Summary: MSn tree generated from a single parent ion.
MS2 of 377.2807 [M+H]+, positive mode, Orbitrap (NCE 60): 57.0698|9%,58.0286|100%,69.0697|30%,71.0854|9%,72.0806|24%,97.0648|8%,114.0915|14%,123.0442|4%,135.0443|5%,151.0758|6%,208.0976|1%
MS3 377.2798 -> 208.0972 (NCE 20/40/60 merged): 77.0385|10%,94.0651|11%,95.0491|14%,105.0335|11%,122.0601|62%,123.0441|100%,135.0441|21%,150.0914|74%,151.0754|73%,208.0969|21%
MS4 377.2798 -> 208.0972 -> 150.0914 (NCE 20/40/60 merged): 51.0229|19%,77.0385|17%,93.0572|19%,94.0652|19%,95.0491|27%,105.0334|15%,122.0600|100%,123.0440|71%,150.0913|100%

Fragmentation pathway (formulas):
C22H37N2O3+ -(C11H23N)-> C11H14NO3+ -(C2H2O2)-> C9H12NO+
What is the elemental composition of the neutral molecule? C22H36N2O3. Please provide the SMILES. CCOc1cc(CNC2CCC(C)CC2)ccc1OCC(=O)NC(C)(C)C.
